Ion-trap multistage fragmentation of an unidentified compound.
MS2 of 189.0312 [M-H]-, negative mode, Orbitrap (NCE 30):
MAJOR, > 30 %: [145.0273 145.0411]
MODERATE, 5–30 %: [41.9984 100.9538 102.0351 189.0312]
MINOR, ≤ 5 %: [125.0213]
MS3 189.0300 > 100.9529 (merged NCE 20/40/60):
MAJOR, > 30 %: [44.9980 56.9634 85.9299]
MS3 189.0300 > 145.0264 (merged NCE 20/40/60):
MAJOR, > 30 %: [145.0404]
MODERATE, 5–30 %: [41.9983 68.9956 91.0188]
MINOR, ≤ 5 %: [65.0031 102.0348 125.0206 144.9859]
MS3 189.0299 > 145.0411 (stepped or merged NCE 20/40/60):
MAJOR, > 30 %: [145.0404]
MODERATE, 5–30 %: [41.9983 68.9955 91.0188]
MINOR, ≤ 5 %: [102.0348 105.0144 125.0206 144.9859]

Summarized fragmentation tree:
C9H5N2O3- -(CO2)-> C8H5N2O-
{"formula": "C9H6N2O3", "smiles": "O=C(O)c1ccc(-c2ncno2)cc1"}
